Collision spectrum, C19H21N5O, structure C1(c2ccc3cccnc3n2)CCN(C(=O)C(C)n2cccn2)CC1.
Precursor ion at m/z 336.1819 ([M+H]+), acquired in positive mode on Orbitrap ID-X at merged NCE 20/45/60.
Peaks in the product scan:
95.0601 : 29 <C5H7N2+>
132.0680 : 9
169.0759 : 10 <C11H9N2+>
197.1072 : 32 <C13H13N2+>
212.1182 : 14 <C13H14N3+>
214.1338 : 31 <C13H16N3+>
268.1445 : 23 <C16H18N3O+>
336.1819 : 100 <C19H22N5O+>
